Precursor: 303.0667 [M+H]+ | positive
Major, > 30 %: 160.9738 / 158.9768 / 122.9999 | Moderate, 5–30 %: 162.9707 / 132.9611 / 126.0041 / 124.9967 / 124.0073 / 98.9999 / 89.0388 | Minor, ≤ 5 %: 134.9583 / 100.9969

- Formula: C13H16Cl2N2O2
- What's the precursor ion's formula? C13H17Cl2N2O2+
- What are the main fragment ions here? 158.9768 C7H5Cl2+; 124.0073 C7H5Cl+; 122.9999 C7H4Cl+; 89.0388 C7H5+
- Sum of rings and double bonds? 6
- Putative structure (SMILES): NC(=O)C1(O)CCCN(Cc2ccc(Cl)cc2Cl)C1
- What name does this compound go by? 1-[(2,4-dichlorophenyl)methyl]-3-hydroxypiperidine-3-carboxamide
- MS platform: Bruker timsTOF Pro 2
- CE: 60 eV
- CCS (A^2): 164.7
